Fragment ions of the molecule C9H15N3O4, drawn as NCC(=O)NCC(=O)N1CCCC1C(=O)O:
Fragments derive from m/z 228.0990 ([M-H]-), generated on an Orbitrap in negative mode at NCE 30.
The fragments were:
# Abundant (> 30 %)
113.0353	114.0557
# Less abundant (5–30 %)
83.0247	184.1085
# Low abundance (≤ 5 %)
73.0404	85.0403	228.0974
